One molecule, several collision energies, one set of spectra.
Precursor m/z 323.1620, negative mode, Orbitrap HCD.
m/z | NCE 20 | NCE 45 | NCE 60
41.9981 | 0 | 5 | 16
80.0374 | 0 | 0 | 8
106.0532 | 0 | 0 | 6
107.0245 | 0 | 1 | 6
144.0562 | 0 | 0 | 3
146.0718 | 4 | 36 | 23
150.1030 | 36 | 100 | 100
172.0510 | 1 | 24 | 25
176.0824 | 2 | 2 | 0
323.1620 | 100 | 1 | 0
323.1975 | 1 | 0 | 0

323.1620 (C17H19N6O-) dominates at low energy and 150.1030 (C8H12N3-) at high energy.
Q: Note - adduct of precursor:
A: [M-H]-
Q: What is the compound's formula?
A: C17H20N6O
Q: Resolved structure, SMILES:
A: Cc1cc(NC(=O)N2CCCC(c3cn[nH]c3)C2)cn2ccnc12
